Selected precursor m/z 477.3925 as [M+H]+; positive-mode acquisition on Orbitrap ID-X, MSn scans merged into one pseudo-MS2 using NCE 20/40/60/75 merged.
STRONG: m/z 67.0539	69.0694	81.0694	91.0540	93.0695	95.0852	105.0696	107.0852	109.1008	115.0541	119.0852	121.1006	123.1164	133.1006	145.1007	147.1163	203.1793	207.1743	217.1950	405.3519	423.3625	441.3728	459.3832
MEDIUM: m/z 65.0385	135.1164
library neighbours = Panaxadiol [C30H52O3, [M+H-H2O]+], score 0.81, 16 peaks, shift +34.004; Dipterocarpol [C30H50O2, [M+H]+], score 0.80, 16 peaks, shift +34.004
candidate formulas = C24H53N4O3P (-0.6 ppm), C25H53ClN4O2 (-1.0 ppm), C30H52O4 (-2.8 ppm), C23H52N6O2S (-4.2 ppm); 13 CHNOPSFCl formulas within 5 ppm
formula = C30H52O4
precursor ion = C30H53O4+
np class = Terpenoids; Triterpenoids
name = Protopanaxatriol
smiles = CC(C)=CCCC(C)(O)C1CCC2(C)C1C(O)CC1C3(C)CCC(O)C(C)(C)C3C(O)CC12C
reported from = Panax ginseng
